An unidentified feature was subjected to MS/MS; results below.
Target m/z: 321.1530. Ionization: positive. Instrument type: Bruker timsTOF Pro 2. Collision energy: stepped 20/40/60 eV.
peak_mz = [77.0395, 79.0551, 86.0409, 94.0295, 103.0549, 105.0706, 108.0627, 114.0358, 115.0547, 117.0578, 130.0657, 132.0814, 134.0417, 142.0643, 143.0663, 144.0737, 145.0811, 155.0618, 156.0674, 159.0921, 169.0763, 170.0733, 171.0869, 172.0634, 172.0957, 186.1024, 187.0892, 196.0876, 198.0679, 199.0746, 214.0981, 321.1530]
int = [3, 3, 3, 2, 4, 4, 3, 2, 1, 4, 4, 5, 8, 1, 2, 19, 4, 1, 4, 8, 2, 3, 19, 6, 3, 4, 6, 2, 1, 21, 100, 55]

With [M+H]+ as the ion type, we get M = 321.1530 - 1.0073 = 320.1457.
Mass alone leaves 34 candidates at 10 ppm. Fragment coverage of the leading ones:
C11H16N10O2 -0.1 ppm, 96%
C16H18F2N4O +2.7 ppm, 100%
C11H21FN6O2S +8.3 ppm, 90%
Since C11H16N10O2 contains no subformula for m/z 86.0409, and C16H18F2N4O yields C4H5FN+, the latter is preferred.
Of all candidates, C16H18F2N4O explains the product ions best (+2.7 ppm, RDBE 9).
Consistent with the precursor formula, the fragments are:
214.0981 C12H12N3O+, loss of C4H7F2N
199.0746 C11H9N3O+, loss of C5H10F2N
186.1024 C11H12N3+, loss of C5H7F2NO
159.0921 C10H11N2+, loss of C6H8F2N2O
156.0674 C10H8N2+, loss of C6H11F2N2O
134.0417 C5H6F2NO+, loss of C11H13N3
108.0627 C4H8F2N+, loss of C12H11N3O
Candidate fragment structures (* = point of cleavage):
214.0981 *C(=O)Nc1cnn(-c2ccc(C)cc2C)c1
186.1024 *Nc1cnn(-c2ccc(C)cc2C)c1
134.0417 *C(=O)N1CCC(F)(F)C1
108.0627 *N1CCC(F)(F)C1
The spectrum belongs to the C16H18F2N4O compound Cc1ccc(-n2cc(NC(=O)N3CCC(F)(F)C3)cn2)c(C)c1.
